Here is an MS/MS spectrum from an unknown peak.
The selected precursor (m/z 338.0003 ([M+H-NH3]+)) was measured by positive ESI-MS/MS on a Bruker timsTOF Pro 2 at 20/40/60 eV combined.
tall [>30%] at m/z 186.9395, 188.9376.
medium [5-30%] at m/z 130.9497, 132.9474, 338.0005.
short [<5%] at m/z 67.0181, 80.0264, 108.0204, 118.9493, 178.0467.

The [M+H-NH3]+ assignment implies a neutral mass of 338.0003 + 16.0193 = 354.0196 Da.
Allowing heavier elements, C12H14BrF3N2O2 fits at +1.4 ppm (RDBE 5).
Fragment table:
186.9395 C6H4BrO2+, loss of C6H8F3N
130.9497 C4H4Br+, loss of C8H8F3NO2
Cleaved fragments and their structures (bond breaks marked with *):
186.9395 *C(=O)c1oc(Br)cc1C
Pretty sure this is Cc1cc(Br)oc1C(=O)N1CC(N)CCC1C(F)(F)F - formula checks out as C12H14BrF3N2O2.
